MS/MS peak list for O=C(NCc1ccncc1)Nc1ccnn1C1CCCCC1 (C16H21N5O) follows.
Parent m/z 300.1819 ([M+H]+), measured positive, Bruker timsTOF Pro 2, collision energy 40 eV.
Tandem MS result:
80.0502 24 C5H6N+
84.0563 187 C3H6N3+
92.0501 156 C6H6N+
93.0577 119 C6H7N+
107.0609 24 C6H7N2+
109.0765 77 C6H9N2+
110.0355 58 C4H4N3O+
135.0559 999 C7H7N2O+
